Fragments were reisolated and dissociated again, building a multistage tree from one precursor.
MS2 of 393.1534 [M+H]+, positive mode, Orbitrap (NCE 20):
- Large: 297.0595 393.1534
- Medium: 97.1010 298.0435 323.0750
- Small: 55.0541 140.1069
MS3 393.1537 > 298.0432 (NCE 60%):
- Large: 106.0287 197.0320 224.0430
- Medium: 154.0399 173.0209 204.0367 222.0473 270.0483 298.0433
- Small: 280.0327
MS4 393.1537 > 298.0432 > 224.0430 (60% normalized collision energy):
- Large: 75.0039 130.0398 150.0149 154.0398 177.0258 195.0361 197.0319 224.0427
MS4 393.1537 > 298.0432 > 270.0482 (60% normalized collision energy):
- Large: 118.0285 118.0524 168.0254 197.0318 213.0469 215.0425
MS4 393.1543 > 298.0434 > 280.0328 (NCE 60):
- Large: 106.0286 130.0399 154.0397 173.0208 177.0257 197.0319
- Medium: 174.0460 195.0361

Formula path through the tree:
C19H20F3N4O2+ -(C4H14FN)-> C15H6F2N3O2+ -(CO)-> C14H6F2N3O+
C19H20F3N4O2+ -(C4H14FN)-> C15H6F2N3O2+ -(H2O)-> C15H4F2N3O+
FORMULA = C19H19F3N4O2
SMILES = CC1CCCC(C)N1C(=O)c1cc2nc(-c3ccco3)cc(C(F)(F)F)n2n1
